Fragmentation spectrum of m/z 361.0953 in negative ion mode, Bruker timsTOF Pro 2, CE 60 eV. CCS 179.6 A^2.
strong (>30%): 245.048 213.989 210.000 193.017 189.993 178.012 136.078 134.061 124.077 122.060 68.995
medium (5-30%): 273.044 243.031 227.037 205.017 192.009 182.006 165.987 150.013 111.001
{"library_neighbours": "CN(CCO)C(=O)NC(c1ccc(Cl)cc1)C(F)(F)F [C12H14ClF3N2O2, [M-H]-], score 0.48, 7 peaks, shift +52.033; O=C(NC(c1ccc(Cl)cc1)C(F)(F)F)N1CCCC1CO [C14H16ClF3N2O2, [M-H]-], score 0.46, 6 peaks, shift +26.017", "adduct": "[M-H]-", "neutral_mass": "362.1009", "candidate_formulas": "C16H18ClF3N2O2 (+4.7 ppm), C12H21ClF2N2O6 (-8.4 ppm), C11H21ClF2N4O3S (+9.6 ppm), C17H13F3N4O2 (+9.7 ppm); 116 CHNOPSFCl formulas within 10 ppm", "formula": "C16H18ClF3N2O2", "fragments": "245.048 C13H10ClN2O-, 124.077 C7H10NO-, 68.995 CF3-", "smiles": "C12CCC(O)C1N(C(=O)NC(c1ccc(Cl)cc1)C(F)(F)F)CC2"}
